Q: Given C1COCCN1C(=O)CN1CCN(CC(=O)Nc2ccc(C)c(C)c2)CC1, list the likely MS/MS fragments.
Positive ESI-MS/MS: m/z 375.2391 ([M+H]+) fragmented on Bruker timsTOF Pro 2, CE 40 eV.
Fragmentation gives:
strong (>30%): 98.0851 [C5H10N2+] 111.0927 [C6H11N2+] 226.1558 [C11H20N3O2+] 260.1765 [C15H22N3O+]
medium (5-30%): 97.0769 [C5H9N2+] 100.0768 [C5H10NO+] 134.0973 [C9H12N+] 139.0871 [C7H11N2O+] 160.0767 [C10H10NO+] 186.0922 [C12H12NO+]
weak (<5%): 82.0663 [C5H8N+] 83.0614 [C4H7N2+] 101.1086 [C5H13N2+] 110.0607 [C6H8NO+] 113.1080 [C6H13N2+] 169.0977 [C8H13N2O2+]
CCS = 202.8
